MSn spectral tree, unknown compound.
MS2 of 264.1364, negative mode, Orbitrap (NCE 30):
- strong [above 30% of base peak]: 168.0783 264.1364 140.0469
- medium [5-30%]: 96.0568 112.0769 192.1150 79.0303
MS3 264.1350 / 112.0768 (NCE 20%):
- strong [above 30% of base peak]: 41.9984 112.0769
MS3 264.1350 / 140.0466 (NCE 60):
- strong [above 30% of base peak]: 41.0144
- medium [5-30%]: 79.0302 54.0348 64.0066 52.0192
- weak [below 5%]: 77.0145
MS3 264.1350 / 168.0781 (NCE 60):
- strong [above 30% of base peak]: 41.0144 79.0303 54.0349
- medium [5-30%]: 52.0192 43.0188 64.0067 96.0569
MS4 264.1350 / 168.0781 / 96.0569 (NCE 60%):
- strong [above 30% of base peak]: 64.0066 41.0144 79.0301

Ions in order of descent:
C13H18N3O3-, minus C7H8N2O2 gives C6H10NO-
C13H18N3O3-, minus C8H12O gives C5H6N3O2-
C13H18N3O3-, minus C6H8O gives C7H10N3O2-, minus C3H4O2 gives C4H6N3-
Question: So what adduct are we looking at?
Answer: [M-H]-
Question: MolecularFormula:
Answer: C13H19N3O3
Question: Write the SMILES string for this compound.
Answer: CCOC(=O)c1[nH]nc(NC(=O)C(C)C2CC2)c1C
